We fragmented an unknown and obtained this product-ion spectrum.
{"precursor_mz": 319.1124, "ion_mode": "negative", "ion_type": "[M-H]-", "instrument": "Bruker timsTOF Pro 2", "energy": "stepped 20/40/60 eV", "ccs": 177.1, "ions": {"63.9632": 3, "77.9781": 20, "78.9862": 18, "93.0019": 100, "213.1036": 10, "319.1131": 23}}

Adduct [M-H]- -> M = 319.1124 + 1.0073 = 320.1197 Da
Filtering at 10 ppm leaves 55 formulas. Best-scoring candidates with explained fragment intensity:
C16H20N2O3S +0.7 ppm, 100%
C12H24F3O2PS +3.1 ppm, 100%
C10H21N6O2PS +3.9 ppm, 100%
C14H25O4PS -4.5 ppm, 100%
C15H25ClO3S -5.1 ppm, 100%
No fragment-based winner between C16H20N2O3S and C14H25O4PS; C16H20N2O3S is assigned (+0.7 ppm, RDBE 8).
Diagnostic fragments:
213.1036 C13H13N2O-, loss of C3H6O2S
93.0019 C2H5O2S-, loss of C14H14N2O
78.9862 CH3O2S-, loss of C15H16N2O
77.9781 CH2O2S-, loss of C15H17N2O
63.9632 O2S-, loss of C16H19N2O
Fragment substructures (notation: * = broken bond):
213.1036 *NC(=O)N(C)Cc1cccc2ccccc12
93.0019 *CS(C)(=O)=O
78.9862 *S(C)(=O)=O
77.9781 *S(C)(=O)=O
Which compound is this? 3-(2-methanesulfonylethyl)-1-methyl-1-[(naphthalen-1-yl)methyl]urea, C16H20N2O3S, SMILES c1cccc2c(CN(C)C(=O)NCCS(C)(=O)=O)cccc12.
